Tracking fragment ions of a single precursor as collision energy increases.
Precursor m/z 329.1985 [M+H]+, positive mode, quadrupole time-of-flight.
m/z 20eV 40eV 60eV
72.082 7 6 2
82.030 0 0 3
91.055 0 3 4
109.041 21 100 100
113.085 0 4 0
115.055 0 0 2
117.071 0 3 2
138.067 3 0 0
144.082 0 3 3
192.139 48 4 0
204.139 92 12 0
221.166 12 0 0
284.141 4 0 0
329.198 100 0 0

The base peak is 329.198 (C18H25N4O2+) when the collision energy is low and 109.041 (C5H5N2O+) when it is high.
Top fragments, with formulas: 221.166 C13H21N2O+; 204.139 C13H18NO+; 192.139 C12H18NO+; 109.041 C5H5N2O+. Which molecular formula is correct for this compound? C18H24N4O2. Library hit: N-{[(2S,3S)-4-ethyl-3-phenylmorpholin-2-yl]methyl}-5-methyl-1H-pyrazole-4-carboxamide. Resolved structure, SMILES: CCN1CCOC(CNC(=O)c2cn[nH]c2C)C1c1ccccc1.
